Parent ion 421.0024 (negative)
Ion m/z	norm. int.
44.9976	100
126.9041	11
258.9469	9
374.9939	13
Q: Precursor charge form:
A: [M+HCOO]-
Q: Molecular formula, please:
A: C11H13IN4O3
Q: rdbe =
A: 7
Q: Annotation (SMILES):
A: Nc1ncnc2c1c(I)cn2C1CC(O)C(CO)O1
Q: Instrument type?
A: Orbitrap ID-X
Q: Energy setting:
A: merged NCE 15/20/60
